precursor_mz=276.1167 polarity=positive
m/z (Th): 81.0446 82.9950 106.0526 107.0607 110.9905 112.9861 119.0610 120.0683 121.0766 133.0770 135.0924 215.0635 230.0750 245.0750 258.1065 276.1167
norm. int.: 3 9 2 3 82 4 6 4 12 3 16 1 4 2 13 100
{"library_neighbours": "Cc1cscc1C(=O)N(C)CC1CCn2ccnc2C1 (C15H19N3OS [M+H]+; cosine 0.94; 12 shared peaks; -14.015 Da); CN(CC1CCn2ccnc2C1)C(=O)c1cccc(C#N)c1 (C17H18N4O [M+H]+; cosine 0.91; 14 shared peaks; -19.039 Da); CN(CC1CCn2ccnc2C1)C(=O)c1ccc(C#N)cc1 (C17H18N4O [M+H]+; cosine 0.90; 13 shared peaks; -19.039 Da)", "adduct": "[M+H]+", "neutral_mass": "275.1092", "candidate_formulas": "C8H16F3N3O4 (+0.5 ppm), C14H17N3OS (+0.7 ppm), C9H12F3N7 (-4.4 ppm), C16H18ClNO (+6.3 ppm); 25 CHNOPSFCl formulas within 10 ppm", "formula": "C14H17N3OS", "neutral_losses": "H2O (water) to 258.1065", "smiles": "CN(CC1CCn2ccnc2C1)C(=O)c1ccsc1", "name": "N-({5H,6H,7H,8H-imidazo[1,2-a]pyridin-7-yl}methyl)-N-methylthiophene-3-carboxamide", "instrument": "Bruker timsTOF Pro 2", "collision_energy": "20/40/60 eV combined", "ccs": "161.4"}
